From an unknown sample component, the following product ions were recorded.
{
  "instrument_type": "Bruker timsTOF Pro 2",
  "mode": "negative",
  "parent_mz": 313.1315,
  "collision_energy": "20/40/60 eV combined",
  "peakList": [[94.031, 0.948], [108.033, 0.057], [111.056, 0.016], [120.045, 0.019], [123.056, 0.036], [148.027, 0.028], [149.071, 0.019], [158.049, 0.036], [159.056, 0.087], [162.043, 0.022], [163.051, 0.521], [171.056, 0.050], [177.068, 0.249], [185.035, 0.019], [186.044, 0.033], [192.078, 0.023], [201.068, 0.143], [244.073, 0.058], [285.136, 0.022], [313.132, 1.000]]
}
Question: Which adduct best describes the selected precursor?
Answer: [M-H]-
Question: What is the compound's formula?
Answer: C16H18N4O3
Question: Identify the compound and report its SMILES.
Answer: COc1cncc(N2CCN(C(=O)c3cccc(=O)[nH]3)CC2)c1
